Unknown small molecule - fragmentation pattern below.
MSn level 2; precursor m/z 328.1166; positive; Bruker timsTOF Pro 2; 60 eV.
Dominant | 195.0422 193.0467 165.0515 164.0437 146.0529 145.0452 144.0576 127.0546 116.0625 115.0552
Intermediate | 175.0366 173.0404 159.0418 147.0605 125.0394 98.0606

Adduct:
[M+H]+
What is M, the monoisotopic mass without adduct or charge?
327.1082
Formula, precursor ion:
C16H17F3NO3+
Product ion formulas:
195.0422 C11H6F3+, 165.0515 C10H7F2+, 164.0437 C10H6F2+, 147.0605 C10H8F+, 146.0529 C10H7F+, 145.0452 C10H6F+, 127.0546 C10H7+, 116.0625 C9H8+
Interpret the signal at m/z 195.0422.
C11H6F3+
Which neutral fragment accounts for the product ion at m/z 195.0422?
C5H11NO3
Formula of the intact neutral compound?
C16H16F3NO3
Sum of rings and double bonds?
8
Which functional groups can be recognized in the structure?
carboxylic acid; amide; benzene ring; pyrrolidine; trifluoromethyl
SMILES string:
O=C(O)C1CCN(C(=O)C2CC2c2ccccc2C(F)(F)F)C1
